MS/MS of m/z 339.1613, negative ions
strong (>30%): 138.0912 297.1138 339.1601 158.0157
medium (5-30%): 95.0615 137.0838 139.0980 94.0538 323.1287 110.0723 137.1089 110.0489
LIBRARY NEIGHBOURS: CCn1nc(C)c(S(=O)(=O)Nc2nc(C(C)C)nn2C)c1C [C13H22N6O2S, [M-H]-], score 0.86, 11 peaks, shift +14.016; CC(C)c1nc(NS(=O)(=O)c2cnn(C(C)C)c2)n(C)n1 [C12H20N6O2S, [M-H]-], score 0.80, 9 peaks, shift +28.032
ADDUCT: [M-H]-
FORMULA: C14H24N6O2S
FRAGMENTS: 323.1287 C13H19N6O2S-; 297.1138 C11H17N6O2S-; 137.0838 C6H9N4-; 95.0615 C5H7N2-; 94.0538 C5H6N2-
GROUPS: sulfonamide, pyrazole
SMILES: Cc1nn(C(C)C)c(C)c1S(=O)(=O)Nc1nc(C(C)C)nn1C
NAME: 3,5-dimethyl-N-[1-methyl-3-(propan-2-yl)-1H-1,2,4-triazol-5-yl]-1-(propan-2-yl)-1H-pyrazole-4-sulfonamide
INSTRUMENT: Bruker timsTOF Pro 2
COLLISION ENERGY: 40 eV
CCS: 181.9
